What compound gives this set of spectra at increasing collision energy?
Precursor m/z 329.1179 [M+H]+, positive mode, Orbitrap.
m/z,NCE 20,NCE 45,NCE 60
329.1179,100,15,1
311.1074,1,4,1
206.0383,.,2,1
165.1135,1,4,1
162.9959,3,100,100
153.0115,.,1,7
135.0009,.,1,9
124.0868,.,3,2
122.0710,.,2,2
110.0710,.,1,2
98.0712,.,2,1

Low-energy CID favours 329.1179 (C15H17N6OS+), whereas high-energy CID favours 162.9959 (C7H3N2OS+).
FRAGMENTS	162.9959 C7H3N2OS+
FORMULA	C15H16N6OS
SMILES	Cn1ccnc1N1CCN(C(=O)c2ccc3nsnc3c2)CC1
